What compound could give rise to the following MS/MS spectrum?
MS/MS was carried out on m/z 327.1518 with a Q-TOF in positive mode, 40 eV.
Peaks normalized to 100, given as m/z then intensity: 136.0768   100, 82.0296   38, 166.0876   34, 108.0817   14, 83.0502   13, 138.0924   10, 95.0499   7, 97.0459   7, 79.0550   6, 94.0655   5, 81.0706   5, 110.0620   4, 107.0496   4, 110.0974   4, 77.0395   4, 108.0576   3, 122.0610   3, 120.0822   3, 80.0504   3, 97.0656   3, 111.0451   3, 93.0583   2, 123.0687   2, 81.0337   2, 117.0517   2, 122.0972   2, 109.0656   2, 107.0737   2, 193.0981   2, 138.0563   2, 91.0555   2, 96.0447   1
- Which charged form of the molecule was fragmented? [M+H]+
- Based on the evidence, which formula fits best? C16H20F2N2O3
- Suggested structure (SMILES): Cc1cc(C2(C(=O)NC3CC4C(C3)C4(F)F)CCOCC2)on1
